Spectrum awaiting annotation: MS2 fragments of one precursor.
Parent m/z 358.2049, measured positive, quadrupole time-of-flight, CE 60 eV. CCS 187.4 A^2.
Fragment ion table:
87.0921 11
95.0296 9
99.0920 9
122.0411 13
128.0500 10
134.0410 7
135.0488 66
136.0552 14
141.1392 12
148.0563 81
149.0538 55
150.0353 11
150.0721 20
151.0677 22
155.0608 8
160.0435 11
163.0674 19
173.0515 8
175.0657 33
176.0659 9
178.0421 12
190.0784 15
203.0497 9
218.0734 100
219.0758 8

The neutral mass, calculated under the [M+H]+ assumption, is 358.2049 - 1.0073 = 357.1976 Da.
For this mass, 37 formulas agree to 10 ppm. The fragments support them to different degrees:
C11H31N7O2S2 -1.2 ppm, 69%
C13H32ClN5O2S +3.1 ppm, 71%
C19H24FN5O +3.2 ppm, 86%
C12H32N5O3PS +3.6 ppm, 78%
m/z 95.0296 cannot arise from C12H32N5O3PS, but from C19H24FN5O it is readily C6H4F+.
The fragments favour C19H24FN5O (+3.2 ppm; RDBE 10).
Subformula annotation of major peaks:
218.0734 C11H9FN3O+, loss of C8H16N2
190.0784 C10H9FN3+, loss of C9H16N2O
175.0657 C10H8FN2+, loss of C9H17N3O
163.0674 C9H8FN2+, loss of C10H17N3O
141.1392 C8H17N2+, loss of C11H8FN3O
Note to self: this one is c1c(F)cccc1-n1nc(NC(=O)N2CCN(CC3CC3)CC2)cc1C, C19H24FN5O.
